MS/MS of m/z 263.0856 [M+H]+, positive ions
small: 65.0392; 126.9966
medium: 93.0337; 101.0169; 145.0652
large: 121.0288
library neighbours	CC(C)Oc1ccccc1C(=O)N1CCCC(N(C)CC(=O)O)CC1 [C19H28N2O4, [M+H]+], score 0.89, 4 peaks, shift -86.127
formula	C13H14N2O2S
fragments	121.0288 C7H5O2+; 101.0169 C3H5N2S+; 93.0337 C6H5O+
smiles	CC(C)Oc1ccccc1C(=O)Nc1nccs1
name	2-(propan-2-yloxy)-N-(1,3-thiazol-2-yl)benzamide
instrument	Bruker timsTOF Pro 2
collision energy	40 eV
ccs	154.1
